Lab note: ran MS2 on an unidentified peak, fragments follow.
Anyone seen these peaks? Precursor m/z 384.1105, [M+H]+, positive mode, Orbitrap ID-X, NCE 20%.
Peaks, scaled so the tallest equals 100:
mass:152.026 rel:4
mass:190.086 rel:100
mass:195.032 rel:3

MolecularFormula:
C20H18ClN3O3
Suggested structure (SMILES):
CC(NC(=O)c1cc2cc(Cl)ccc2[nH]1)c1cccc(N2CCOC2=O)c1
